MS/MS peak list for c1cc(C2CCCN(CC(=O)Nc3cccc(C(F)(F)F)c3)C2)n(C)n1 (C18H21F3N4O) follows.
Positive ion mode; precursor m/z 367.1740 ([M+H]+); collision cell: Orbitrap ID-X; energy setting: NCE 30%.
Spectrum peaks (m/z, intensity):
[70.0648]=11 C4H8N+
[109.0757]=3 C6H9N2+
[178.1339]=100 C10H16N3+
[271.1059]=15 C13H14F3N2O+
[367.1750]=12 C18H22F3N4O+
